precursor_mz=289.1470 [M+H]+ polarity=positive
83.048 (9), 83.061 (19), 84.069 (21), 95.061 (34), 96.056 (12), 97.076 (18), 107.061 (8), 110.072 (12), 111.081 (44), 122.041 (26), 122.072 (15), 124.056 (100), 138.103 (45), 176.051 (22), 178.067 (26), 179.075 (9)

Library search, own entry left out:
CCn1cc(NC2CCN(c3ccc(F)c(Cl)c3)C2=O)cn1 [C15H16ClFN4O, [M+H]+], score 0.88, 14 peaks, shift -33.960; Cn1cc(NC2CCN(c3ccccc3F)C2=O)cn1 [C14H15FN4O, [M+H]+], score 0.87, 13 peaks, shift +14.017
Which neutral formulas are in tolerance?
C7H19ClF2N8 (+2.8 ppm), C15H17FN4O (+3.8 ppm), C8H14F2N10 (+9.1 ppm); 22 CHNOPSFCl formulas within 10 ppm
Identify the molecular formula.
C15H17FN4O
Precursor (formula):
C15H18FN4O+
Determine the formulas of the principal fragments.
178.067 C10H9FNO+; 138.103 C7H12N3+; 124.056 C7H7FN+; 122.041 C7H5FN+; 95.061 C5H7N2+
Q: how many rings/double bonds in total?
9
Enter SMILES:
CCn1cc(NC2CCN(c3ccccc3F)C2=O)cn1
MS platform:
Bruker timsTOF Pro 2
Collision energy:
40 eV
